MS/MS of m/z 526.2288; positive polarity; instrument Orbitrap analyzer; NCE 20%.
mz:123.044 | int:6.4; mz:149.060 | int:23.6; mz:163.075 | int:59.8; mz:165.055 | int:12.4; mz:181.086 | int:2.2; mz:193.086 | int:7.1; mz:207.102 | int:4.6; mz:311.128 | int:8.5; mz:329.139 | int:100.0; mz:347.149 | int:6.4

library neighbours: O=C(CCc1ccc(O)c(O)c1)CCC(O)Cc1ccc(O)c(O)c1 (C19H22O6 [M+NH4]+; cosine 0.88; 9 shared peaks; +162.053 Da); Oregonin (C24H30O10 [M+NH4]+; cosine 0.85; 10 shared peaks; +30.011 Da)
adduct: [M+NH4]+
neutral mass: 508.1945
formula: C25H32O11
fragments: 329.139 C19H21O5+; 311.128 C19H19O4+; 165.055 C9H9O3+; 163.075 C10H11O2+; 149.060 C9H9O2+
class: Linear diarylheptanoids
np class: Shikimates and Phenylpropanoids / Diarylheptanoids / Linear diarylheptanoids
smiles: O=C(CCc1ccc(O)c(O)c1)CC(CCc1ccc(O)c(O)c1)OC1OC(CO)C(O)C(O)C1O
name: Hirsutanonol5-O-glucoside
main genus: Alnus
